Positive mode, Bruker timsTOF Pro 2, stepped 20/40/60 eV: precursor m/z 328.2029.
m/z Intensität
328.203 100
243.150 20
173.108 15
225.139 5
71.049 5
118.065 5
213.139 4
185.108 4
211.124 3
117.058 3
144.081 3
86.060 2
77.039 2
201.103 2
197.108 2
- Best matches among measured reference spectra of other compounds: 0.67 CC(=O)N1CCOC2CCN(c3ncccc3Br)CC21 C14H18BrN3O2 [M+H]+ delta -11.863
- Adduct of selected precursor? [M+H]+
- Neutral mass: 327.1947
- Elemental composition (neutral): C19H25N3O2
- Which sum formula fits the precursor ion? C19H26N3O2+
- Fragmentation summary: 243.150 C15H19N2O+; 225.139 C15H17N2+; 213.139 C14H17N2+; 173.108 C11H13N2+; 71.049 C4H7O+
- Annotation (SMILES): C(=O)(NC(C)C)C1CCOC1c1c(C)nn(-c2ccccc2)c1C
